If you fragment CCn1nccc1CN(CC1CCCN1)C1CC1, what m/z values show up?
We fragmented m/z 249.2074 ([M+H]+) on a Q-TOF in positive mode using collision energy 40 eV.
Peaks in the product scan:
>30%: 81.046,109.077 | 5-30%: 84.082
